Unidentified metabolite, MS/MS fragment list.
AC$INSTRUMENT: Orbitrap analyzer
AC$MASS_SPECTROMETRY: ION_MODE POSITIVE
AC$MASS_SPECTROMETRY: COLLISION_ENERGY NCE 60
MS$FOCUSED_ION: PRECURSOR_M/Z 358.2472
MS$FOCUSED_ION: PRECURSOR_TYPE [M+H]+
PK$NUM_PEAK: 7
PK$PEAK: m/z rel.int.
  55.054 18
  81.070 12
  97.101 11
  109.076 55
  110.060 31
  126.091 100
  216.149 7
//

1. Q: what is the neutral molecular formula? C21H31N3O2
2. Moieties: amide, pyridine
3. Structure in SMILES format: C1CC(C(=O)NCc2ccccn2)CCC1NC(=O)CC1CCCCC1
